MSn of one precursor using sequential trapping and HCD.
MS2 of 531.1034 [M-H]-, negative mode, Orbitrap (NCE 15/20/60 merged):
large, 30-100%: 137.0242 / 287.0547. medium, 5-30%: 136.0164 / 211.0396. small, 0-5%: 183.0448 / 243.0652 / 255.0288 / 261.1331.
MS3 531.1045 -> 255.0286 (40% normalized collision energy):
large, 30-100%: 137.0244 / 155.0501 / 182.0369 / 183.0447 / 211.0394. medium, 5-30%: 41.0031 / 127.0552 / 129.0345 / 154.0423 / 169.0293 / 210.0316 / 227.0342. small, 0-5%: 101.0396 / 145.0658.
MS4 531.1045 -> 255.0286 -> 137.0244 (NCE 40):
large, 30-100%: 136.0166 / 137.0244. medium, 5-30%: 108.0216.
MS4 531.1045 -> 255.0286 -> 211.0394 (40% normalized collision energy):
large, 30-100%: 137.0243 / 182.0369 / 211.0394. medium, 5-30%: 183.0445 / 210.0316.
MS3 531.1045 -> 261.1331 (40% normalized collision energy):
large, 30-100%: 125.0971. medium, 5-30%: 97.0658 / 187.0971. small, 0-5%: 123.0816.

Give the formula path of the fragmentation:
C27H19N2O10- -(C13H12N2O5)-> C14H7O5- -(C7H2O2)-> C7H5O3-
C27H19N2O10- -(C13H12N2O5)-> C14H7O5- -(CO2)-> C13H7O3-
Identify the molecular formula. C27H20N2O10
SMILES: COc1ccc(C(=O)OC2C=COC=C3C=C4C(=O)N(C)C(=O)C(=O)N4C32)cc1Oc1cc(C=O)ccc1O
Best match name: Dethiosecoemestrin
